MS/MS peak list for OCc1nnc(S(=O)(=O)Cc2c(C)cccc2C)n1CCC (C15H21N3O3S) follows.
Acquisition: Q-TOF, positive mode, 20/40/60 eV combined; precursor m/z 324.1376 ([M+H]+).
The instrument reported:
mz | Abund | annotation
91.0548 | 167 | C7H7+
115.0545 | 50 | 
117.0703 | 87 | C9H9+
119.0860 | 986 | C9H11+
129.0700 | 82 | 
130.0746 | 46 | 
142.0654 | 44 | 
144.0825 | 73 | 
156.0813 | 126 | 
159.0925 | 77 | 
183.0921 | 58 | 
200.1189 | 229 | 
218.1294 | 112 | 
242.1655 | 58 | 
260.1761 | 999 | 
324.1380 | 53 | C15H22N3O3S+
CCS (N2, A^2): 171.0
